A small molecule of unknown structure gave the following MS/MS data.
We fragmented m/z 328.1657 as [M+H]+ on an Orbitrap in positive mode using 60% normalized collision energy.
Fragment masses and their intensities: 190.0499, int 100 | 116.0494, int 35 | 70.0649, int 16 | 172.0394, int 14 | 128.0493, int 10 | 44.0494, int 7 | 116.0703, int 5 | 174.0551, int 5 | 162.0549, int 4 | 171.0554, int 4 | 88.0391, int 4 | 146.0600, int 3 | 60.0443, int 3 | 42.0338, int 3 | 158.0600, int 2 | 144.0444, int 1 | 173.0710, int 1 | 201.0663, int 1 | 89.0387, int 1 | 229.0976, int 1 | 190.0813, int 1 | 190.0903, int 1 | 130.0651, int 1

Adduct [M+H]+ -> M = 328.1657 - 1.0073 = 327.1584 Da
We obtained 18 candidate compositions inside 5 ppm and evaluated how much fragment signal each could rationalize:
C9H23FN7O3P +0.1 ppm, 75%
C18H21N3O3 +0.4 ppm, 99%
C10H23ClFN7O2 -0.5 ppm, 71%
C16H23F2N3S +1.1 ppm, 78%
C11H21N9OS -1.7 ppm, 92%
C18H21N3O3 (+0.4 ppm, RDBE 10) gives the best fit to the product ions.
Diagnostic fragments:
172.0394 C10H6NO2+, loss of C8H16N2O
128.0493 C9H6N+, loss of C9H16N2O3
116.0494 C8H6N+, loss of C10H16N2O3
70.0649 C4H8N+, loss of C14H14N2O3
44.0494 C2H6N+, loss of C16H16N2O3
Fragment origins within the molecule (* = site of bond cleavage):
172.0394 *Oc1nc2ccccc2cc1C(*)=O
128.0493 *c1cc2ccccc2nc1*
Conclusion: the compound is CCCOc1nc2ccccc2cc1C(=O)N1CCCNC(=O)C1, formula C18H21N3O3.
